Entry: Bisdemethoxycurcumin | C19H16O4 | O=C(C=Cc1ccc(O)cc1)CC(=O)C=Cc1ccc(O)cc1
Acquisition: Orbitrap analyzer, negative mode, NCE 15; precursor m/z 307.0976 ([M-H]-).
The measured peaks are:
+++, >30%: 119.0502 [C8H7O-] 143.0502 [C10H7O-] 187.0398 [C11H7O3-] 307.0965 [C19H15O4-]. ++, 5-30%: 145.0295 [C9H5O2-].
